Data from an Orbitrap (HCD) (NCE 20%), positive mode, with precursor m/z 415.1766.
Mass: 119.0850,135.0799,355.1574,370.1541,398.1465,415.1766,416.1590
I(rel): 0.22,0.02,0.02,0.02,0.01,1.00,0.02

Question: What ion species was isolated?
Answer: [M+H]+
Question: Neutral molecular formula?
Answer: C24H22N4O3
Question: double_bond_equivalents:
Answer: 16
Question: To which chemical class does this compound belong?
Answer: Imidazoles
Question: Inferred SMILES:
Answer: Cc1cc(C(N)=O)ccc1-n1c(CCC(=O)O)ccc1-c1ccc(-n2ccnc2)cc1
